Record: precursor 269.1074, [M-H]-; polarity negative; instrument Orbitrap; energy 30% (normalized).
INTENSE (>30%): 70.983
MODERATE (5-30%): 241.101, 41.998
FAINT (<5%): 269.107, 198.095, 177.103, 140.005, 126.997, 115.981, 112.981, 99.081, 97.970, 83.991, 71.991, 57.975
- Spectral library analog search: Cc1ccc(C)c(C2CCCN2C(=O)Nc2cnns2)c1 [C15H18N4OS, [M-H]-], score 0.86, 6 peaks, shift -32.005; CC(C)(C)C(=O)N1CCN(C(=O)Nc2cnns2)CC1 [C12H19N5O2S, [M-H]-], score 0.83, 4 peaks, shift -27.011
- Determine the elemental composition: C11H18N4O2S
- Which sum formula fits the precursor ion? C11H17N4O2S-
- Interpret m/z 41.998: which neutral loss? C10H17N3OS
- Structure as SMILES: CC(C)CC1COCCN1C(=O)Nc1cnns1
- Title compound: 3-(2-methylpropyl)-N-(1,2,3-thiadiazol-5-yl)morpholine-4-carboxamide
